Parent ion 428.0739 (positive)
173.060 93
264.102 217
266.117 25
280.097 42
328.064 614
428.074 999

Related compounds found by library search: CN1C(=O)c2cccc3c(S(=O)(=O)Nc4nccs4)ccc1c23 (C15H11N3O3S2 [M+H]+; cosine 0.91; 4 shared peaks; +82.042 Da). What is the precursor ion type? [M+H]+. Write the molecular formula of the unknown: C20H17N3O4S2. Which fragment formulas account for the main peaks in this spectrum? 328.064 C17H14NO4S+, 264.102 C17H14NO2+, 173.060 C11H9O2+. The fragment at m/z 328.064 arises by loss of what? C3H4N2S. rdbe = 14. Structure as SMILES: Cc1ccc2oc(C(=O)Nc3ccc(S(=O)(=O)Nc4nccs4)cc3)c(C)c2c1. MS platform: Bruker timsTOF Pro 2. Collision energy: 20 eV. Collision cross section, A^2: 213.0.
